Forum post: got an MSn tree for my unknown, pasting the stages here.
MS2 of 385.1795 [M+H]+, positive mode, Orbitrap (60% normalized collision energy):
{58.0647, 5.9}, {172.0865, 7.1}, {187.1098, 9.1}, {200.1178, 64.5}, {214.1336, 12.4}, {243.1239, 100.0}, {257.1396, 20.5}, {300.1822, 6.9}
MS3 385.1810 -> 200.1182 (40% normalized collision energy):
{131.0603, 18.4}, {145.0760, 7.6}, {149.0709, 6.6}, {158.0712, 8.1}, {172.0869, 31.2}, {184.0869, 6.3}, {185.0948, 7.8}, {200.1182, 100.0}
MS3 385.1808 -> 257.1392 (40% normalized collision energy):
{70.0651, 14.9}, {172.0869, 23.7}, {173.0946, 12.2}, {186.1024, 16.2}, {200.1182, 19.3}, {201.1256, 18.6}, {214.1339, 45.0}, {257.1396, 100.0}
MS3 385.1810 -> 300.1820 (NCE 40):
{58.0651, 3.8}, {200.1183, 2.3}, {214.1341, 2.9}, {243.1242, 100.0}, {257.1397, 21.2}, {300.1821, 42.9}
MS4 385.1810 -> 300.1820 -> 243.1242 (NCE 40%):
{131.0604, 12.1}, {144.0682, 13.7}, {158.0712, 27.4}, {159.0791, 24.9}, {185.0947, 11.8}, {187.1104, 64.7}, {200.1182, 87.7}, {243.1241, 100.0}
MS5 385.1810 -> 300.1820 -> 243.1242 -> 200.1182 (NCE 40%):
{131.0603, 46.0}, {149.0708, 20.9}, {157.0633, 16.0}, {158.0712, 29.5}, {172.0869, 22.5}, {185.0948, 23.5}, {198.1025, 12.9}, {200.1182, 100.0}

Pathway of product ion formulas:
C19H25N6OS+ -(C7H11N3OS)-> C12H14N3+
C19H25N6OS+ -(C5H8N2S)-> C14H17N4O+
C19H25N6OS+ -(C3H3NS)-> C16H22N5O+ -(C3H7N)-> C13H15N4O+ -(CHNO)-> C12H14N3+
What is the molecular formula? C19H24N6OS. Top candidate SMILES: n1ccc(C2CN(C)CC23CN(C(=O)c2nccs2)C3)nc1N1CCCC1.
